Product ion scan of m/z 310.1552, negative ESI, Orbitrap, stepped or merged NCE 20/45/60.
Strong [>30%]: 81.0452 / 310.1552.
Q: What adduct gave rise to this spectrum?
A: [M-H]-
Q: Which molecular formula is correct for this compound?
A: C18H21N3O2
Q: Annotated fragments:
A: 81.0452 C4H5N2-
Q: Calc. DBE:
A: 10
Q: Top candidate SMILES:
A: Cc1ccn(C(=O)c2ccc(NC(=O)C3CCCCC3)cc2)n1
